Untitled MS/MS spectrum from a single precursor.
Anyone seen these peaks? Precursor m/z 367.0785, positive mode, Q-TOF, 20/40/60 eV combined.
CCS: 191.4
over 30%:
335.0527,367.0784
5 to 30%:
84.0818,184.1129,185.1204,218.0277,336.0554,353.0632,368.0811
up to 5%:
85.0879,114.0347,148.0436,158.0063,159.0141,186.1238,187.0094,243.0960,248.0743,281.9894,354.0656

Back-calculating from [M+H]+, 367.0785 - 1.0073 yields a neutral mass of 366.0712 Da.
formula_candidates=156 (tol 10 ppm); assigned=C16H18N2O4S2; error=+1.2 ppm; rdbe=9
Assign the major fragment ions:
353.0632 C15H17N2O4S2+, loss of CH2
335.0527 C15H15N2O3S2+, loss of methanol (CH4O)
281.9894 C11H8NO4S2+, loss of piperidine (C5H11N)
218.0277 C11H8NO2S+, loss of C5H11NO2S
148.0436 C5H10NO2S+, loss of C11H9NO2S
84.0818 C5H10N+, loss of C11H9NO4S2; tetrahydropyridinium (piperidine type)
Everything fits methyl 4-[4-(piperidine-1-sulfonyl)phenyl]-1,3-thiazole-2-carboxylate, C16H18N2O4S2, SMILES COC(=O)c1nc(-c2ccc(S(=O)(=O)N3CCCCC3)cc2)cs1.
